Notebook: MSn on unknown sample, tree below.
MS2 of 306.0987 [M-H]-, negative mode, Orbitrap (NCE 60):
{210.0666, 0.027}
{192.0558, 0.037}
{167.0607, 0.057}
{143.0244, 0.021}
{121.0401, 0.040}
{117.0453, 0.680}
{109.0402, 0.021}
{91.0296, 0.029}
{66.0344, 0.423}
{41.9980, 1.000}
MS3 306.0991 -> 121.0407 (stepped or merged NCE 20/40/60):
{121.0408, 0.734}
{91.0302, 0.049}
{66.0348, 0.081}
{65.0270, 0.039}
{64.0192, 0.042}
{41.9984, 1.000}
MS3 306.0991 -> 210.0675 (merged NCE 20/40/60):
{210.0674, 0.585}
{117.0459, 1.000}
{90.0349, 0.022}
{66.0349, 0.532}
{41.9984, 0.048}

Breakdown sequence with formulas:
C16H12N5O2- -(C10H7N3O)-> C6H5N2O-
C16H12N5O2- -(C4H4N2O)-> C12H8N3O-
{"formula": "C16H13N5O2", "smiles": "n1oc(C)nc1Cn1cccc1C(=O)Nc1cccc(C#N)c1"}
